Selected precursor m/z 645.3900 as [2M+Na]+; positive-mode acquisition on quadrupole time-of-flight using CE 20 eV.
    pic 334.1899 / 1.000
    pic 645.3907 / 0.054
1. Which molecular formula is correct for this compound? C19H25N3O
2. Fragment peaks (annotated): 334.1899 C19H25N3NaO+
